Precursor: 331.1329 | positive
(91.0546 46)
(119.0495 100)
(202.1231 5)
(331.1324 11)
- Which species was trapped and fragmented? [M+H]+
- what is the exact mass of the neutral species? 330.1247
- Elemental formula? C17H19ClN4O
- Identify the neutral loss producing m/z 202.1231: C4H4ClN3
- Identity: 5-chloro-N-[1-(4-methylbenzoyl)piperidin-4-yl]pyrimidin-2-amine
- Resolved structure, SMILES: Cc1ccc(C(=O)N2CCC(Nc3ncc(Cl)cn3)CC2)cc1
- Which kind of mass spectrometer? Bruker timsTOF Pro 2
- CE: 20/40/60 eV combined
- CCS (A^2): 183.8
